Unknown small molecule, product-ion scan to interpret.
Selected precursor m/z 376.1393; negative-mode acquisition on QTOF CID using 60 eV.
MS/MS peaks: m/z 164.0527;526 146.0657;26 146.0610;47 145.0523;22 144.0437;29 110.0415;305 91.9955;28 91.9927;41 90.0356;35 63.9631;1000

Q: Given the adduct [M-H]-, what is the neutral mass? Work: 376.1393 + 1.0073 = 377.1466 Da.
Searched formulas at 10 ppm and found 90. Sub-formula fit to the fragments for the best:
C20H24FNO3S +1.3 ppm, 100%
C17H25F2NO4S -1.7 ppm, 100%
C10H22F3N7O3S +2.3 ppm, 97%
C14H25FN5O2PS +4.0 ppm, 100%
C12H23N7O5S -4.1 ppm, 100%
Candidates C20H24FNO3S and C12H23N7O5S explain the spectrum equally; C20H24FNO3S is correct (+1.3 ppm, RDBE 9).
Consistent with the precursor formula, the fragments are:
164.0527 C9H7FNO-, loss of C11H16O2S
146.0610 C9H8NO-, loss of C11H15FO2S
110.0415 C6H5FN-, loss of C14H18O3S
91.9927 C2H4O2S-, loss of C18H19FNO
63.9631 O2S-, loss of C20H23FNO
Hit: 2-[(4-tert-butylphenyl)methanesulfonyl]-N-(2-fluorophenyl)propanamide, C20H24FNO3S, c1(NC(=O)C(C)S(=O)(=O)Cc2ccc(C(C)(C)C)cc2)ccccc1F
